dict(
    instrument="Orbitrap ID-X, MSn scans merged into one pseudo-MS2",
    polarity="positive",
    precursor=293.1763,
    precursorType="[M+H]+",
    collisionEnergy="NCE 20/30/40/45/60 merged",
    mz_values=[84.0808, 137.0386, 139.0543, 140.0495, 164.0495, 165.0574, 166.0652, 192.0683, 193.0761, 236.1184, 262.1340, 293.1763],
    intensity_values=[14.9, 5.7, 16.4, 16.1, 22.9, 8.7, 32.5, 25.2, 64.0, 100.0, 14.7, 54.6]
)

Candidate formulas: C18H20N4 (+0.8 ppm), C10H21F5N4 (+1.3 ppm), C10H24N6O2S (+3.0 ppm); 7 CHNOPSFCl formulas within 5 ppm. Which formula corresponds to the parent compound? C18H20N4. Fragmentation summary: 236.1184 C15H14N3+, 193.0761 C13H9N2+, 166.0652 C12H8N+. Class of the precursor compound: Benzodiazepines / Dibenzodiazepines. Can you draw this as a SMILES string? CN1CCN(C2=Nc3ccccc3Nc3ccccc32)CC1. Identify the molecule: Deschloroclozapine.
